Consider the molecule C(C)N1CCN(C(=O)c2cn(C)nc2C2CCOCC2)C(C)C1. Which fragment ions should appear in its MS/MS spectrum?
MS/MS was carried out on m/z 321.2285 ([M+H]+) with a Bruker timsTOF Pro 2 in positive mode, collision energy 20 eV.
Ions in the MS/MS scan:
m/z 147.093 intensiteit 10, m/z 165.103 intensiteit 6, m/z 193.098 intensiteit 100, m/z 321.229 intensiteit 28
